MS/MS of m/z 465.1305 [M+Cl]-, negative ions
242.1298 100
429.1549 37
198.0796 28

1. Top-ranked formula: C22H21F3N4O2
2. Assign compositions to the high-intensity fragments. 429.1549 C22H20F3N4O2-, 242.1298 C14H16N3O-
3. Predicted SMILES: Cc1cccc(C2=NC3(CCN(C(=O)Nc4ccccc4C(F)(F)F)CC3)NC2=O)c1
4. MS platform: Orbitrap ID-X
5. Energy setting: stepped or merged NCE 15/20/60
